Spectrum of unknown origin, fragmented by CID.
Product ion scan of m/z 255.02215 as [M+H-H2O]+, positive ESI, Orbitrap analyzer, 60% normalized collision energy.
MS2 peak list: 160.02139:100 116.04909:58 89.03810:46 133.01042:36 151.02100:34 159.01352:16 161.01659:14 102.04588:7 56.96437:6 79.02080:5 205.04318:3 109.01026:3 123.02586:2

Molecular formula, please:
C13H8N2O3S
Candidate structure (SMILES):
O=C(O)c1cnc2scc(-c3ccccc3)n2c1=O
